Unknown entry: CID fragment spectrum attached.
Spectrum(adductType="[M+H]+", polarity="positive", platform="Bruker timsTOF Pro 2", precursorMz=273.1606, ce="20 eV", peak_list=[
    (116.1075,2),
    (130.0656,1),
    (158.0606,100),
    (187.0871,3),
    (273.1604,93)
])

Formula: C16H20N2O2
Smiles: Oc1nc2ccccc2cc1CNCCC1CCCO1
